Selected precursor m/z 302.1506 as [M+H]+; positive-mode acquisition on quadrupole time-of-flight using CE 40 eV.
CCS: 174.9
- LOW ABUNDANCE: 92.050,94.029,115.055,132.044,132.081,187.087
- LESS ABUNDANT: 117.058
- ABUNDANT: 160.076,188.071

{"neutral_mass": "301.1426", "precursor_ion": "C16H20N3O3+", "fragments": "188.071 C11H10NO2+; 160.076 C10H10NO+; 117.058 C8H7N+", "formula": "C16H19N3O3", "rdbe": "9", "groups": "amide; lactam; benzene ring", "smiles": "O=C(NC1CCCNC1=O)c1cccc(NC(=O)C2CC2)c1"}
